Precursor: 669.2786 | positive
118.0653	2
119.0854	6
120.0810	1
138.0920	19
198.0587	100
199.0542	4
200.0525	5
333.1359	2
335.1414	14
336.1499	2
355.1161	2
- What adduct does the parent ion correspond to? [2M+H]+
- MolecularFormula: C17H22N2O3S
- SMILES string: COc1cc(C)ccc1NC(C)c1ccc(NS(C)(=O)=O)cc1
- Identity: N-(4-{1-[(2-methoxy-4-methylphenyl)amino]ethyl}phenyl)methanesulfonamide
- Which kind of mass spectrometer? Bruker timsTOF Pro 2
- Which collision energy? 20/40/60 eV combined
